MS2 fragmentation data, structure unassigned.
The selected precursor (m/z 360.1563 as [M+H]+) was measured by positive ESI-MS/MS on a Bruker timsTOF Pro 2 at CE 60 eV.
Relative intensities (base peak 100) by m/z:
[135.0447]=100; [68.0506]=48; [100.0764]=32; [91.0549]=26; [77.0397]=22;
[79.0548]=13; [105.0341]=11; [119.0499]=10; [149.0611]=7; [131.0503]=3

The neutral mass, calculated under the [M+H]+ assumption, is 360.1563 - 1.0073 = 359.1490 Da.
Within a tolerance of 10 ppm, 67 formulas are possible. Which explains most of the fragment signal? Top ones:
C11H21N9O3S +0.6 ppm, 100%
C15H22FN3O6 -0.7 ppm, 100%
C18H21N3O5 +2.5 ppm, 100%
Rather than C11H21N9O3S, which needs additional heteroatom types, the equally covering C18H21N3O5 is selected (+2.5 ppm, RDBE 10).
How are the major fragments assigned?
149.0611 C9H9O2+, loss of C9H13N3O3
135.0447 C8H7O2+, loss of C10H15N3O3
119.0499 C8H7O+, loss of C10H15N3O4
105.0341 C7H5O+, loss of C11H17N3O4
100.0764 C5H10NO+, loss of C13H12N2O4
91.0549 C7H7+, loss of C11H15N3O5; benzyl/tropylium
79.0548 C6H7+, loss of C12H15N3O5
77.0397 C6H5+, loss of C12H17N3O5; phenyl
68.0506 C4H6N+, loss of C14H16N2O5
Substructures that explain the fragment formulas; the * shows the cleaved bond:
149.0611 *CCc1cccc2c1OCO2
135.0447 *Cc1cccc2c1OCO2
100.0764 *C1CC(OC)CN1*
Solution: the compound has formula C18H21N3O5 and SMILES COC1CC(c2nc(C)no2)N(C(=O)CCc2cccc3c2OCO3)C1.
